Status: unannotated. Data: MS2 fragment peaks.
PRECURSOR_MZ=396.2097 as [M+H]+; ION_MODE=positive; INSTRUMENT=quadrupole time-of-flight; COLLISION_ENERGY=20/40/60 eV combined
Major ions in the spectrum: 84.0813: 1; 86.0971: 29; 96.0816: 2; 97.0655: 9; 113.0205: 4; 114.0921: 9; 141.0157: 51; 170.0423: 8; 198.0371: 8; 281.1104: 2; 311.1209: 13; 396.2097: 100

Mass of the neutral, [M+H]+ basis: 396.2097 - 1.0073 = 395.2024 Da
Formula: C20H27F2N3O3, +0.9 ppm, RDBE 8 (one of 63 candidates at 10 ppm).
How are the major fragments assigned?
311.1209 C15H17F2N2O3+, loss of piperidine (C5H11N)
198.0371 C9H6F2NO2+, loss of C11H22N2O
170.0423 C8H6F2NO+, loss of C12H22N2O2
141.0157 C7H3F2O+, loss of C13H25N3O2
114.0921 C6H12NO+, loss of C14H16F2N2O2
97.0655 C6H9O+, loss of C14H19F2N3O2
86.0971 C5H12N+, loss of C15H16F2N2O3
For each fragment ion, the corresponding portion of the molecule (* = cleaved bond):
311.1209 *C1(CNC(=O)CNC(=O)c2ccc(F)c(F)c2)CCOCC1
198.0371 *C(=O)CNC(=O)c1ccc(F)c(F)c1
170.0423 *CNC(=O)c1ccc(F)c(F)c1
141.0157 *C(=O)c1ccc(F)c(F)c1
So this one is 2-[(3,4-difluorophenyl)formamido]-N-{[4-(piperidin-1-yl)oxan-4-yl]methyl}acetamide, C20H27F2N3O3, with SMILES O=C(CNC(=O)c1ccc(F)c(F)c1)NCC1(N2CCCCC2)CCOCC1.
